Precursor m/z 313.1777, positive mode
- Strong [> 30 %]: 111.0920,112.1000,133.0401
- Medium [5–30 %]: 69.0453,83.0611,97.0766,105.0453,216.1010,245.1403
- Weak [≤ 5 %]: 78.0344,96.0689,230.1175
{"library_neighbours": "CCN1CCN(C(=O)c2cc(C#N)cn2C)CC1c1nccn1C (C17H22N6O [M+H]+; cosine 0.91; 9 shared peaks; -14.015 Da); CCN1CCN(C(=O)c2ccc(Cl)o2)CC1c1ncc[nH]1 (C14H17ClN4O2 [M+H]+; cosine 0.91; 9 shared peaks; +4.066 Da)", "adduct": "[M+H]+", "neutral_mass": "312.1699", "candidate_formulas": "C16H20N6O (+1.8 ppm), C21H22F2 (+4.7 ppm), C13H26F2N2O2S (+6.8 ppm); 31 CHNOPSFCl formulas within 10 ppm", "formula": "C16H20N6O", "fragments": "245.1403 C13H17N4O+, 133.0401 C7H5N2O+, 112.1000 C6H12N2+, 111.0920 C6H11N2+, 97.0766 C5H9N2+", "groups": "amide, tertiary amine, nitrile, piperazine, imidazole", "smiles": "CCN1CCN(C(=O)c2cc(C#N)cn2C)CC1c1ncc[nH]1", "instrument": "Bruker timsTOF Pro 2", "collision_energy": "40 eV", "ccs": "176.8"}
